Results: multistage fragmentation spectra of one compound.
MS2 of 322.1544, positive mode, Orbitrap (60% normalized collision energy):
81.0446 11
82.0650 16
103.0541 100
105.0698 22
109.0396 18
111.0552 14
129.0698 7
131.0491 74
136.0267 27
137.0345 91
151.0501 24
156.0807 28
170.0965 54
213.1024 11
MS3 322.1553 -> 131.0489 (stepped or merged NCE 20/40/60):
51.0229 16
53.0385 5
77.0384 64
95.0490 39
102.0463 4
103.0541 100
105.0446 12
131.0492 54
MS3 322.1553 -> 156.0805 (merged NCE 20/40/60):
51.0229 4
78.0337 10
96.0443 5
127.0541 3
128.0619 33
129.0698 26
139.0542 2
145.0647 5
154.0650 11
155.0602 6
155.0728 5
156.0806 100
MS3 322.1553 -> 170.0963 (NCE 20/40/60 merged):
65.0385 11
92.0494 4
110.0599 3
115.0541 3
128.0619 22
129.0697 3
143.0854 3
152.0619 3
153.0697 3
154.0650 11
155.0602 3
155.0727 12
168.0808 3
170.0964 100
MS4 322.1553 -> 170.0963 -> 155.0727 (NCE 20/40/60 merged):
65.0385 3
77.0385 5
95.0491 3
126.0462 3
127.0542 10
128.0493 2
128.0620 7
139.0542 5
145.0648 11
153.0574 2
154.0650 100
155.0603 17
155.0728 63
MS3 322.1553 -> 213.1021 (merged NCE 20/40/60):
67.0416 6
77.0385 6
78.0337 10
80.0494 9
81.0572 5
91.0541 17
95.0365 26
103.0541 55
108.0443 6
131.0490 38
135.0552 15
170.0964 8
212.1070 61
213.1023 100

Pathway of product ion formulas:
C19H20N3O2+ -(C10H13N3O)-> C9H7O+
C19H20N3O2+ -(C8H10N2O2)-> C11H10N+
C19H20N3O2+ -(C7H8N2O2)-> C12H12N+ -(CH3)-> C11H9N+
C19H20N3O2+ -(C6H7NO)-> C13H13N2O+
- Precursor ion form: [M+H]+
- Provide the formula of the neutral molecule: C19H19N3O2
- Propose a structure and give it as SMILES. COc1ncccc1NC(=O)CC(c1ccccc1)n1cccc1
